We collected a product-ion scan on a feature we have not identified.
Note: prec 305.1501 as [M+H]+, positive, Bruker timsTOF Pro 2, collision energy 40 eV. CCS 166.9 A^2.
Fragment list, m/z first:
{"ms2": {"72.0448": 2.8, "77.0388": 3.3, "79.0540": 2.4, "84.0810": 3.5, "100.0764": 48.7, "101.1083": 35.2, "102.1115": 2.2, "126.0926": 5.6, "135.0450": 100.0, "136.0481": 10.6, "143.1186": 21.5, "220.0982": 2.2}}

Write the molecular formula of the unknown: C16H20N2O4. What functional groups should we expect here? amide; benzene ring. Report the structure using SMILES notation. CC(=O)N1CCCN(C(=O)Cc2ccc3c(c2)OCO3)CC1. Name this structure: 1-(4-acetyl-1,4-diazepan-1-yl)-2-(1,3-dioxaindan-5-yl)ethan-1-one.
